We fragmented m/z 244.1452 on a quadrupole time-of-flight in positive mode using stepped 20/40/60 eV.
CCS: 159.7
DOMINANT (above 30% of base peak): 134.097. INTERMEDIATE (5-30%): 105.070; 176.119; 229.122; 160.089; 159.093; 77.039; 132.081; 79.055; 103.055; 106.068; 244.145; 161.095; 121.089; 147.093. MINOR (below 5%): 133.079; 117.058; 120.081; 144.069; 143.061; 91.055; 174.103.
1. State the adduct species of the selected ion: [M+H]+
2. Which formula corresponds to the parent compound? C14H17N3O
3. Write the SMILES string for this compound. Cc1cccc(C)c1NCc1noc(C2CC2)n1
